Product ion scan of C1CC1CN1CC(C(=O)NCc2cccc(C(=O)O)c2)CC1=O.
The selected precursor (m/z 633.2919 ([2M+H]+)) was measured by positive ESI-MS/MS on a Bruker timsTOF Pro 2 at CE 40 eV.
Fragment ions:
171.081 3
245.093 27 C13H13N2O3+
257.090 3 C14H13N2O3+
263.102 8 C13H15N2O4+
270.114 3 C16H16NO3+
275.102 4 C14H15N2O4+
299.140 76 C17H19N2O3+
317.150 100 C17H21N2O4+
CCS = 235.2
